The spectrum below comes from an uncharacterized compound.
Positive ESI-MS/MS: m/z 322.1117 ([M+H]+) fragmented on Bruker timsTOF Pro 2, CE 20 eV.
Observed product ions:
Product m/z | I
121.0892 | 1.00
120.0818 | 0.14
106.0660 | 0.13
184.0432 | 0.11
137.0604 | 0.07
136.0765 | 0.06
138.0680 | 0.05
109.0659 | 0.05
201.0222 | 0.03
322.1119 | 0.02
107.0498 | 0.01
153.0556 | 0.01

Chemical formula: C16H19NO4S. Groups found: methoxy; aniline nitrogen; sulfonamide; benzene ring. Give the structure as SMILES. CCc1ccccc1NS(=O)(=O)c1cc(OC)ccc1OC.
